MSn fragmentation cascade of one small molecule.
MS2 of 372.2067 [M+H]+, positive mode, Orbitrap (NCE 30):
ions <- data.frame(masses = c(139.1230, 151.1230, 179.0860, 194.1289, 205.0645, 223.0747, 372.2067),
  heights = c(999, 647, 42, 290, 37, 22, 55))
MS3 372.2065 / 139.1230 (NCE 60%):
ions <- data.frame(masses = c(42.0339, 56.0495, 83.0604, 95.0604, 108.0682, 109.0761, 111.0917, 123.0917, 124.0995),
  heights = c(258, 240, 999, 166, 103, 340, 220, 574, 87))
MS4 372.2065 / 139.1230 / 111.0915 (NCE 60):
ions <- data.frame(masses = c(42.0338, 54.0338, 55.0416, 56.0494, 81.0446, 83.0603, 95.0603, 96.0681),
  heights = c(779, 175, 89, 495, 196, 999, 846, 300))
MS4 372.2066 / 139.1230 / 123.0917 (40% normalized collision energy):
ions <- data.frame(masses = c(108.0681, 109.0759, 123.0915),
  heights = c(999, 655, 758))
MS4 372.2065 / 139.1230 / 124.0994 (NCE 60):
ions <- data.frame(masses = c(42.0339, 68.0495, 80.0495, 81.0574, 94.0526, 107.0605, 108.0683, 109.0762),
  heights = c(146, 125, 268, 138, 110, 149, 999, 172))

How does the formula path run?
C16H30N5O3S+, minus C8H15N3O3S gives C8H15N2+, minus C2H4 gives C6H11N2+
C16H30N5O3S+, minus C8H15N3O3S gives C8H15N2+, minus CH4 gives C7H11N2+
C16H30N5O3S+, minus C8H15N3O3S gives C8H15N2+, minus CH3 gives C7H12N2+
- Give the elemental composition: C16H29N5O3S
- Suggested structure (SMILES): CCc1nn(C)c(CC)c1CNC(=O)N1CCC(CS(N)(=O)=O)CC1
